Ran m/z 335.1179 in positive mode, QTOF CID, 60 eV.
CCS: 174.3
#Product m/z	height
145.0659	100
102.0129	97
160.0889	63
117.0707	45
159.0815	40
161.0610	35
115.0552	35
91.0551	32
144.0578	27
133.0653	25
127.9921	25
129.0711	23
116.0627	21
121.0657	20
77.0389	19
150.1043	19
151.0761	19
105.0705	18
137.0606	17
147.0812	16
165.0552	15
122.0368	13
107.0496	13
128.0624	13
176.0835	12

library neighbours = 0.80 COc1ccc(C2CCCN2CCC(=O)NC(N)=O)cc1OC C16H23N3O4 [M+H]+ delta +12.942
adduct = [M+H]+
neutral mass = 334.1100
formula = C15H18N4O3S
rdbe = 9
smiles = COc1ccc(C2CCCN2C(=O)Nc2nncs2)cc1OC
